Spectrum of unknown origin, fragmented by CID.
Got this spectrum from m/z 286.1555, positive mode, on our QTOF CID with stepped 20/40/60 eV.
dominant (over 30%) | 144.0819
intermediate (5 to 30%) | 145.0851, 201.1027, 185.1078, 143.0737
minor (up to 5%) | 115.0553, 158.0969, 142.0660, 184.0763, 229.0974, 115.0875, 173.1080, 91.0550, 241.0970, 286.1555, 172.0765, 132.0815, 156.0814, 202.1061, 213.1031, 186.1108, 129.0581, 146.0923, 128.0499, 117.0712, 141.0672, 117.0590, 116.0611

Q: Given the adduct [M+H]+, what is the neutral mass? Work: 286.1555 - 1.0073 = 285.1482 Da.
Got 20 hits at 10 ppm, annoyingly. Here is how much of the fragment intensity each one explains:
C7H21FN7O2P +1.4 ppm, 94%
C16H19N3O2 +1.7 ppm, 97%
C11H19F4N3O +6.3 ppm, 70%
C9H16FN9O +7.2 ppm, 91%
Consensus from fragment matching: C16H19N3O2 (+1.7 ppm error, RDBE 9).
Interpretation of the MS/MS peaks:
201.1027 C12H13N2O+, loss of C4H7NO
185.1078 C12H13N2+, loss of C4H7NO2
144.0819 C10H10N+, loss of C6H10N2O2
143.0737 C10H9N+, loss of C6H11N2O2
115.0553 C9H7+, loss of C7H13N3O2
Which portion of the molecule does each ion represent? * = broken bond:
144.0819 *Cc1c[nH]c2c(C)cccc12
143.0737 *Cc1c[nH]c2c(C)cccc12
Final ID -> c1cc(C)c2[nH]cc(CC(=O)N3CC(=O)N(CC)C3)c2c1 | C16H19N3O2
